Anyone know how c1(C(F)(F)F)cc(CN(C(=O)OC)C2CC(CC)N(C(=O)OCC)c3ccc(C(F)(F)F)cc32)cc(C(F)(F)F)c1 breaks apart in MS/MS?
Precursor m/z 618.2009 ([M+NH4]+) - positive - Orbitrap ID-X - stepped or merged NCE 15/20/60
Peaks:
300.121 999 C15H17F3NO2+
272.090 34
254.079 53
228.100 318 C12H13F3N+
226.084 82 C12H11F3N+
214.085 42
200.068 113 C10H9F3N+
198.053 71 C10H7F3N+
186.053 320 C9H7F3N+
174.053 32 C8H7F3N+
172.037 66 C8H5F3N+
166.046 77 C9H6F2N+
